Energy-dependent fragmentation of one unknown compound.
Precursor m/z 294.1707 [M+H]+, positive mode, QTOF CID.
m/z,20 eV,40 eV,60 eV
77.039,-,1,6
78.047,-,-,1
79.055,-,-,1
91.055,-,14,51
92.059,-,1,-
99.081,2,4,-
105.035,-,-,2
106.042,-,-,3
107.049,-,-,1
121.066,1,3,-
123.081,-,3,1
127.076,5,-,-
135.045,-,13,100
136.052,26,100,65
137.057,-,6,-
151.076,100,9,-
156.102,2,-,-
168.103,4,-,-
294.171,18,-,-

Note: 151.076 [C9H11O2+] is the top peak at low CE, replaced by 135.045 [C8H7O2+] once the energy is high.
FRAGMENTS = 151.076 C9H11O2+, 136.052 C8H8O2+, 135.045 C8H7O2+, 91.055 C7H7+
FORMULA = C16H23NO4
SMILES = COc1cccc(CNC(=O)C2CCCOC2C)c1OC
NAME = N-[(2,3-dimethoxyphenyl)methyl]-2-methyloxane-3-carboxamide
